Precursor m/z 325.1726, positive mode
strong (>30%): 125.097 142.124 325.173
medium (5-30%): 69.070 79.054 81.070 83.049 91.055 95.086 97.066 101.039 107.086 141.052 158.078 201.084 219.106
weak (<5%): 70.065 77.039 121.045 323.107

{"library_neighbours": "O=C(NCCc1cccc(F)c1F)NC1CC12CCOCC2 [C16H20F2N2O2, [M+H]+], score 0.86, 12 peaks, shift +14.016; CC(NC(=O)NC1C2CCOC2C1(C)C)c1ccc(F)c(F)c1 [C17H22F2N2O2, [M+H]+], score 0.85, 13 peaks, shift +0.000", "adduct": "[M+H]+", "neutral_mass": "324.1649", "candidate_formulas": "C17H22F2N2O2 (+1.2 ppm), C20H21FN2O (+4.7 ppm), C23H20N2 (+8.3 ppm), C12H20F4N6 (-10.0 ppm); 33 CHNOPSFCl formulas within 10 ppm", "formula": "C17H22F2N2O2", "fragments": "158.078 C8H10F2N+, 142.124 C8H16NO+, 141.052 C8H7F2+, 125.097 C8H13O+, 97.066 C6H9O+, 95.086 C7H11+, 83.049 C5H7O+, 79.054 C6H7+", "smiles": "CC1(C)C(NC(=O)NCCc2cccc(F)c2F)C2CCOC21", "instrument": "Bruker timsTOF Pro 2", "collision_energy": "20/40/60 eV combined", "ccs": "169.9"}
